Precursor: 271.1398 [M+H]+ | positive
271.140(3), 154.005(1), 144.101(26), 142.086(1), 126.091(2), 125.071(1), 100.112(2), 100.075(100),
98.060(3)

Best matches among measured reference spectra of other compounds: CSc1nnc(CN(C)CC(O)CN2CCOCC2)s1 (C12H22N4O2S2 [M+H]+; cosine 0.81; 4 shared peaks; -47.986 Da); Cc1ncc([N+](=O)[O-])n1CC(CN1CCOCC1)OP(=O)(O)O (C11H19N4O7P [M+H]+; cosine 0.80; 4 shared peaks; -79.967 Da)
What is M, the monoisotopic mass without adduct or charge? 270.1328
What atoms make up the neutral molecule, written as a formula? C11H18N4O4
Marker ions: 100.075 = methylene-morpholinium
Into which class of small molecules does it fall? Azoles / Imidazoles
Does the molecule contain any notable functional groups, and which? alcohol; tertiary amine; nitro; morpholine; imidazole
Compound: Morinidazole (R enantiomer)
2D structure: Cc1ncc([N+](=O)[O-])n1CC(O)CN1CCOCC1
Which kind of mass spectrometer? Orbitrap ID-X
Energy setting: 30% (normalized)
